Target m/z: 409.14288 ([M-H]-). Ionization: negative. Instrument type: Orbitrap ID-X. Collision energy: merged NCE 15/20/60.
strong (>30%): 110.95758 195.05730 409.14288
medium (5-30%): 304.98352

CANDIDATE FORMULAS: C22H23ClN4O2 (-1.9 ppm), C16H28Cl2N4O4 (+3.4 ppm), C23H26N2OS2 (+3.7 ppm), C10H20ClF5N10 (+5.0 ppm); 88 CHNOPSFCl formulas within 5 ppm
FORMULA: C22H23ClN4O2
PRECURSOR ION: C22H22ClN4O2-
GROUPS: amide; benzene ring; pyridine; imidazole; aryl chloride
SMILES: Cc1nccn1-c1ncccc1CNC(=O)C1(c2ccccc2Cl)CCOCC1
